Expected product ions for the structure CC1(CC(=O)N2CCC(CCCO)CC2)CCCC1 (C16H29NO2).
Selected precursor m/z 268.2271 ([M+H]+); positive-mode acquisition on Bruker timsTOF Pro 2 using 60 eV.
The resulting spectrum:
mz;Relative intensity;ion
83.085;100;C6H11+
144.138;96;C8H18NO+
84.081;93;C5H10N+
79.055;90;C6H7+
81.070;67;C6H9+
67.055;54;C5H7+
126.128;53;C8H16N+
82.065;27;C5H8N+
77.039;25;C6H5+
91.055;25;C7H7+
70.066;20;C4H8N+
95.086;19;C7H11+
Ion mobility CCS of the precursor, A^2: 169.7
